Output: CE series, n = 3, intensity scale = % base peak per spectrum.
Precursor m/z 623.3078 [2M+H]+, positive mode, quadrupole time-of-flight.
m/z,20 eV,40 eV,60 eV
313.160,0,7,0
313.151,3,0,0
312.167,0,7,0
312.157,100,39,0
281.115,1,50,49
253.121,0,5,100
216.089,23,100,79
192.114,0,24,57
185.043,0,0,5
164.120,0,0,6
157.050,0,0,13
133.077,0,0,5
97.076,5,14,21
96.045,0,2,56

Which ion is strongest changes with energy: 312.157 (C15H18N7O+) at the low end, 253.121 (C13H13N6+) at the high end.
Chemical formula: C15H17N7O. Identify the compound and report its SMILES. Cc1c(C2C(Nc3ccc(C#N)nn3)CC(=O)N2C)cnn1C.
